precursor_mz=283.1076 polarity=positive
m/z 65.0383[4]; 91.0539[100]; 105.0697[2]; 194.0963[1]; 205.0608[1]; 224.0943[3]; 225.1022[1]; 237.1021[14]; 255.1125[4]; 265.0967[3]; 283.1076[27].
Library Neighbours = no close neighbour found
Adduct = [M+H]+
Candidate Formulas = C16H14N2O3 (-0.4 ppm), C8H16ClFN6O2 (-1.4 ppm), C9H20ClN4O2P (-3.2 ppm); 17 CHNOPSFCl formulas within 5 ppm
Formula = C16H14N2O3
Groups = carboxylic acid, benzene ring, pyrazole
Name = bendazac
Smiles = C(c1ccccc1)n1nc(OCC(=O)O)c2ccccc21
Instrument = Orbitrap ID-X
Collision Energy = NCE 20/30/60 merged
